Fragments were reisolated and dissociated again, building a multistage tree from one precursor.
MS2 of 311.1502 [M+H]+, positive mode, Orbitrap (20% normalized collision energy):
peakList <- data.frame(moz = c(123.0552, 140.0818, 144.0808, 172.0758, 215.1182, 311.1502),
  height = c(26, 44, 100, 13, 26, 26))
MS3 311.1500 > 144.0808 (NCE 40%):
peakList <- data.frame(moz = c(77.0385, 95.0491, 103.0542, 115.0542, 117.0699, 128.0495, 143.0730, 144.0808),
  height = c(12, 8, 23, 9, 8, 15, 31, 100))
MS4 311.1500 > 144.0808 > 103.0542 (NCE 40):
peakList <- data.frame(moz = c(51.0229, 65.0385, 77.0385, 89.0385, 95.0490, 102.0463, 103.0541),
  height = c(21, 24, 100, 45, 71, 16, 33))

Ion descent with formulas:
C17H19N4O2+ -(C7H9N3O2)-> C10H10N+ -(C2H3N)-> C8H7+
1. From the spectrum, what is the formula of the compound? C17H18N4O2
2. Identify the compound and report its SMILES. Cn1cc(CC(=O)NCCn2ncccc2=O)c2ccccc21
